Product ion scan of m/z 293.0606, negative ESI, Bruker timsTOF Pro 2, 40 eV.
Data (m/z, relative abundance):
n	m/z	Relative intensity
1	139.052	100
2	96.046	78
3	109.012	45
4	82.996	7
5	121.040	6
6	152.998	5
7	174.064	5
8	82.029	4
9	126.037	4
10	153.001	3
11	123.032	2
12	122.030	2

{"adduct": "[M-H]-", "precursor_ion": "C13H13N2O4S-", "formula": "C13H14N2O4S", "rdbe": "8", "groups": "carboxylic acid; amide; thiophene", "smiles": "Cc1noc(C)c1C(=O)NC(CC(=O)O)c1cccs1"}
